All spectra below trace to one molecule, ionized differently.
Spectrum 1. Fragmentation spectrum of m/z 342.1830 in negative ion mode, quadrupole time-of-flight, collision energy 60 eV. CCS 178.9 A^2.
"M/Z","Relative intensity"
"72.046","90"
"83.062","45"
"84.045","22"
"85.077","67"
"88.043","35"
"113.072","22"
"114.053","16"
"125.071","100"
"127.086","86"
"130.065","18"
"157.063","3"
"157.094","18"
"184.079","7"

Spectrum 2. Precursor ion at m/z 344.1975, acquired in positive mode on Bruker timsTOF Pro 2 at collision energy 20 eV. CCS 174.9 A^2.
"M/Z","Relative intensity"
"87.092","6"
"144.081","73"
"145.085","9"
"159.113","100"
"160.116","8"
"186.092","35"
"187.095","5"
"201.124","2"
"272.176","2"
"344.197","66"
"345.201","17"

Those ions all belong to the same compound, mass 343.1903 from 342.1830 as [M-H]-; 343.1902 from 344.1975 as [M+H]+.
Q: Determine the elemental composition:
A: C19H25N3O3
Q: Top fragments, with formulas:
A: from the [M+H]+ precursor, 186.092 C12H12NO+, 159.113 C7H15N2O2+, 144.081 C10H10N+, 87.092 C4H11N2+
Q: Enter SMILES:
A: Cc1ccc2[nH]cc(CCC(=O)N3CCN(C(=O)C(C)O)CC3)c2c1
